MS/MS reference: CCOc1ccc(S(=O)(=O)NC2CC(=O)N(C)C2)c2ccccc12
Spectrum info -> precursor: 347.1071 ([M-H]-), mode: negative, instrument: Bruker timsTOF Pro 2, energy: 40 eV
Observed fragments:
peak_mz = 111.056 142.043 143.050 157.053 158.037 221.015 250.054 254.107
norm. int. = 1.00 0.16 0.12 0.27 0.14 0.15 0.08 0.06
ann = [C5H7N2O-] [C10H6O-] [C10H7O-] - - [C10H7NO3S-] [C12H12NO3S-] -
Collision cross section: 185.3
